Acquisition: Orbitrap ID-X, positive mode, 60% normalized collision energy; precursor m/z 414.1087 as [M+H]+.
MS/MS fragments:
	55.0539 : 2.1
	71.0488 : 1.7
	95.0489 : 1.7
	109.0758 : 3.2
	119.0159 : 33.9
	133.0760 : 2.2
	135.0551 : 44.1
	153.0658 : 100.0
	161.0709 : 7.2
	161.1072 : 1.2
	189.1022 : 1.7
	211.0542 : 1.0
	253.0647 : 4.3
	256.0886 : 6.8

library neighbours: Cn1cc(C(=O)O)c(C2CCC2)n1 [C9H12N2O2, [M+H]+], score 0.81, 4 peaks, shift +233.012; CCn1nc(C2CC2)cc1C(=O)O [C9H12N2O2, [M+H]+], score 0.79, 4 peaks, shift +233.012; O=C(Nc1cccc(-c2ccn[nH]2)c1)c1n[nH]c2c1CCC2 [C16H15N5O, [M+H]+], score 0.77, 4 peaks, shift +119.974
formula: C18H18F3N3O3S
fragments: 256.0886 C14H11FN3O+, 253.0647 C11H13N2O3S+, 161.0709 C9H9N2O+, 135.0551 C7H7N2O+, 119.0159 C4H7O2S+
groups: amide, sulfone, benzene ring, pyrazole, trifluoromethyl
smiles: O=C(Nc1ccccc1C(F)(F)F)c1c2c(nn1C1CCS(=O)(=O)C1)CCC2
